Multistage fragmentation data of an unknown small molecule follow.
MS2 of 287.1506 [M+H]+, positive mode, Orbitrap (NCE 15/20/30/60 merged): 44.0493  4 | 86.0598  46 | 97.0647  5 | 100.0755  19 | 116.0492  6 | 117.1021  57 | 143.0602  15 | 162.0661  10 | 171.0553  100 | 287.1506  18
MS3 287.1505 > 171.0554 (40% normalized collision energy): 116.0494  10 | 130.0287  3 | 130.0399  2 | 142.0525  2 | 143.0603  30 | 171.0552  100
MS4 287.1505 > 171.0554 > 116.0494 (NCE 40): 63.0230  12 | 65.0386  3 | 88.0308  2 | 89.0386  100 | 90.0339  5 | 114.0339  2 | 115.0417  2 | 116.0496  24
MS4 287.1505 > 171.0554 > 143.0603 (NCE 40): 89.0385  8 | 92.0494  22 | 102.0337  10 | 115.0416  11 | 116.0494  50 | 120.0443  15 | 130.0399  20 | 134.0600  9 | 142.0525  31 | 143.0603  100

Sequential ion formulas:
C15H19N4O2+ -(C5H12N2O)-> C10H7N2O+ -(C2HNO)-> C8H6N+
C15H19N4O2+ -(C5H12N2O)-> C10H7N2O+ -(CO)-> C9H7N2+
Empirical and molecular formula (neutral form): C15H18N4O2. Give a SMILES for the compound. N(CCN(C)C(=O)c1ccccc1-c1ncc[nH]1)C(C)=O.
